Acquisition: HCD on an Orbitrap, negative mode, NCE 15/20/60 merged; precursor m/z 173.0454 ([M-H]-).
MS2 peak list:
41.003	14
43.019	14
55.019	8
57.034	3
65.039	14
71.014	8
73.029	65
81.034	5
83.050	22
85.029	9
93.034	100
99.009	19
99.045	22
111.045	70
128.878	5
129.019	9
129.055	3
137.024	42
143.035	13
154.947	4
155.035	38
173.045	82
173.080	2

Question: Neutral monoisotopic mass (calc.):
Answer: 174.0528
Question: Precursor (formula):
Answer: C7H9O5-
Question: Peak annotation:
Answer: 155.035 C7H7O4-, 137.024 C7H5O3-, 111.045 C6H7O2-, 93.034 C6H5O-, 73.029 C3H5O2-
Question: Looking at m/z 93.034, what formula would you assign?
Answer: C6H5O-
Question: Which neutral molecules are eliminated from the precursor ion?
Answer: H2O (water) to 155.035, H4O2 (two waters) to 137.024
Question: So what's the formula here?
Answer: C7H10O5
Question: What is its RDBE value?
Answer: 3
Question: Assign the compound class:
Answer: Alcohols and polyols
Question: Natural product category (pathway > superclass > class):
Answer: Shikimates and Phenylpropanoids > Phenolic acids (C6-C1) > Shikimic acids and derivatives
Question: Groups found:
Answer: carboxylic acid; alcohol
Question: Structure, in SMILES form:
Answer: O=C(O)C1=CC(O)C(O)C(O)C1
Question: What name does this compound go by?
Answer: shikimic acid
